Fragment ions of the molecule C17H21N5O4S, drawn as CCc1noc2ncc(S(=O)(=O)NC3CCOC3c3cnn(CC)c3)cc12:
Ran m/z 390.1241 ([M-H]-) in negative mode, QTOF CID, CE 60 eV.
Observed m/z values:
# m/z	Relative [%]	assignment
118.0175	100
145.0408	38	C8H5N2O-
120.0457	11	C7H6NO-
147.0551	4	C8H7N2O-
181.9782	4
172.0513	4
207.9833	3	C7H2N3O3S-
144.0194	2
134.0121	2
